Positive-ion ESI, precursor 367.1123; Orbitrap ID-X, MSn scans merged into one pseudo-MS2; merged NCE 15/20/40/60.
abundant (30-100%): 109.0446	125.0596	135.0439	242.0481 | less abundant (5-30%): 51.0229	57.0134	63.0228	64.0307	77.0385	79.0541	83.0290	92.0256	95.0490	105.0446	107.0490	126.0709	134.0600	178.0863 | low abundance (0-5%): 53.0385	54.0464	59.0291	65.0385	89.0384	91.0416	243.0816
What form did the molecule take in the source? [M+H]+. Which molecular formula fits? C17H19FN2O4S. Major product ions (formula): 242.0481 C10H12NO4S+; 135.0439 C8H7O2+; 109.0446 C7H6F+. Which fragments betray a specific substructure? 135.0439 = methylenedioxybenzyl or methoxybenzoyl, 109.0446 = fluorobenzyl, 77.0385 = phenyl. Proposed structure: COc1cccc(C(=O)NCCS(=O)(=O)NCc2ccc(F)cc2)c1.
